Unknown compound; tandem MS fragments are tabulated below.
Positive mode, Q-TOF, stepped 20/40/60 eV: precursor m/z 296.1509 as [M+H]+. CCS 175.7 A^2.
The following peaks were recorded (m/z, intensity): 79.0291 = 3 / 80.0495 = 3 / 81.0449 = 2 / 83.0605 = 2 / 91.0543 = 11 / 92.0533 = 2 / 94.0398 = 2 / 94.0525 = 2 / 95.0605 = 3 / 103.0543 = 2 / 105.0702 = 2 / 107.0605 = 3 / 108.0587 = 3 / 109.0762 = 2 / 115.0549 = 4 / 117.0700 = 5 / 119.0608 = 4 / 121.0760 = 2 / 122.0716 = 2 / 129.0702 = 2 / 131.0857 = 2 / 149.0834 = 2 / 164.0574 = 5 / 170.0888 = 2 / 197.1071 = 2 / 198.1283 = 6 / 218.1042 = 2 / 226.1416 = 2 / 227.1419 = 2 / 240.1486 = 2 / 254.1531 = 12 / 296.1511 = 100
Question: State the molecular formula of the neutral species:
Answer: C16H17N5O
Question: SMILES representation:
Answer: O=c1[nH]nc2ccc(N3CCC(c4ccccc4)CC3)nn12
